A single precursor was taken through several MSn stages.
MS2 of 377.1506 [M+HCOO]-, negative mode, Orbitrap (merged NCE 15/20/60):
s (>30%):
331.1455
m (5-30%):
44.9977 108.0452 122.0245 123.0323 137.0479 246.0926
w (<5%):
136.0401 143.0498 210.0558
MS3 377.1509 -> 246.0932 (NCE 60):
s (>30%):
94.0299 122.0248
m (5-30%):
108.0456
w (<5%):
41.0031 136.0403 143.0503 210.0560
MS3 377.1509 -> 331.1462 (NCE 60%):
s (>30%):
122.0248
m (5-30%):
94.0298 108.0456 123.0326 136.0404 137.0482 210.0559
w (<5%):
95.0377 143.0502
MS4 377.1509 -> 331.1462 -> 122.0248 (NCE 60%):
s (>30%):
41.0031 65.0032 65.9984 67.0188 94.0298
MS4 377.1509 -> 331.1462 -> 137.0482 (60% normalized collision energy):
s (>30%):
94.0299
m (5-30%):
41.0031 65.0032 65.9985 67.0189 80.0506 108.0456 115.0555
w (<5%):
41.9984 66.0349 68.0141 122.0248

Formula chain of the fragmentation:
C19H22FN2O5- -(C5H9NO3)-> C14H13FNO2-
C19H22FN2O5- -(CH2O2)-> C18H20FN2O3- -(C12H16FNO)-> C6H4NO2-
C19H22FN2O5- -(CH2O2)-> C18H20FN2O3- -(C11H13FNO)-> C7H7NO2-
Deduce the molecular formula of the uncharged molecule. C18H21FN2O3. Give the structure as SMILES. c1ccc(COc2cn(CC(=O)NC(C)C)c(C)cc2=O)c(F)c1.
